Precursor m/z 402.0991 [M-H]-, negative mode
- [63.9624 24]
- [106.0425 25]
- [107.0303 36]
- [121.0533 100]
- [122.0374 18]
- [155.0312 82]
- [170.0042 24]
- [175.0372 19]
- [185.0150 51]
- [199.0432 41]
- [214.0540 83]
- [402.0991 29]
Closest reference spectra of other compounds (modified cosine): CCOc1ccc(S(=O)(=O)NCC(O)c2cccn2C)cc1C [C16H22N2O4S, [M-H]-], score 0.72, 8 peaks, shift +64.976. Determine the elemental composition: C18H20F3NO4S. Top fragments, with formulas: 214.0540 C9H12NO3S-, 185.0150 C7H7NO3S-, 155.0312 C8H5F2O-. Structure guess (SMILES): CCOc1ccc(S(=O)(=O)NCC(O)c2ccc(C(F)(F)F)cc2)cc1C. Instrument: Orbitrap ID-X, MSn scans merged into one pseudo-MS2. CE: stepped or merged NCE 20/40/45/60.
